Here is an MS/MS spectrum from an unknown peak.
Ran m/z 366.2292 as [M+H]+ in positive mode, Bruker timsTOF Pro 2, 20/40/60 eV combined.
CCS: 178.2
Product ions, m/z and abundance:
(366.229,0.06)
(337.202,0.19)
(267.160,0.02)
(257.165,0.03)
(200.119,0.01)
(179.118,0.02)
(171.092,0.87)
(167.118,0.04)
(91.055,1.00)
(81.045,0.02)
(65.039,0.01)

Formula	C21H27N5O
Name	[(1-benzyl-1H-pyrazol-4-yl)methyl]({[(2R,3S)-2-(1-ethyl-1H-pyrazol-5-yl)oxolan-3-yl]methyl})amine
Smiles	CCn1nccc1C1OCCC1CNCc1cnn(Cc2ccccc2)c1
